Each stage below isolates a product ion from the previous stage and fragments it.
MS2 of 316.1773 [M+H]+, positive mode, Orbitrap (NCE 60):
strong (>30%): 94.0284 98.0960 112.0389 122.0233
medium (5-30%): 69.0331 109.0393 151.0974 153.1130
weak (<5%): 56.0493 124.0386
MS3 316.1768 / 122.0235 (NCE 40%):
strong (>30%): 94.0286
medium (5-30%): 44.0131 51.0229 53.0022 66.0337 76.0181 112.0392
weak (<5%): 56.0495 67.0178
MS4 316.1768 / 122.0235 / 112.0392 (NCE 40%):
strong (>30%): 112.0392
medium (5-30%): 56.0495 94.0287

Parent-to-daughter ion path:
C16H22N5O2+, minus C10H18N4 gives C6H4NO2+
Formula	C16H21N5O2
Smiles	CC(C)n1cnnc1C1CCN(C(=O)c2cncc(O)c2)CC1
